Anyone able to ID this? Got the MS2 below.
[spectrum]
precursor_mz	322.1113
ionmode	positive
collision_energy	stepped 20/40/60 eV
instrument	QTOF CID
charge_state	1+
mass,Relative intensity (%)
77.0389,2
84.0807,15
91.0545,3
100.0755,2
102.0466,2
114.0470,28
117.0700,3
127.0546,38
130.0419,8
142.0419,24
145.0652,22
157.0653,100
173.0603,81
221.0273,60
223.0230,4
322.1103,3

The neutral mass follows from [M+H]+ as 322.1113 - 1.0073 = 321.1040 Da.
Mass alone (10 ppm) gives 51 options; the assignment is C16H19NO4S, error +1.7 ppm, RDBE 8.
Interpretation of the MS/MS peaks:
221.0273 C11H9O3S+, loss of C5H11NO
157.0653 C11H9O+, loss of C5H11NO3S
145.0652 C10H9O+, loss of C6H11NO3S
142.0419 C10H6O+, loss of C6H14NO3S
127.0546 C10H7+, loss of C6H13NO4S
114.0470 C9H6+, loss of C7H14NO4S
84.0807 C5H10N+, loss of C11H10O4S
Pieces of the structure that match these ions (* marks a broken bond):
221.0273 *S(=O)(=O)c1ccc(OC)c2ccccc12
157.0653 *c1ccc(OC)c2ccccc12
145.0652 *Oc1ccc(*)c2ccccc12
142.0419 *Oc1ccc(*)c2ccccc12
Confirmed: COc1ccc(S(=O)(=O)NCC2CCCO2)c2ccccc12 (C16H19NO4S).
